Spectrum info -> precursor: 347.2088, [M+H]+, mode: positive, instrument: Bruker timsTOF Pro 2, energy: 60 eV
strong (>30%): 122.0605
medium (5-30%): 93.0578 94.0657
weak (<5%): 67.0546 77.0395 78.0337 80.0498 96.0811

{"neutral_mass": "346.2005", "formula": "C18H26N4O3", "rdbe": "8", "groups": "amide", "name": "3,5-dimethyl-N-[(oxan-4-yl)[3-(propan-2-yl)-1,2,4-oxadiazol-5-yl]methyl]-1H-pyrrole-2-carboxamide", "smiles": "Cc1cc(C)c(C(=O)NC(c2nc(C(C)C)no2)C2CCOCC2)[nH]1"}
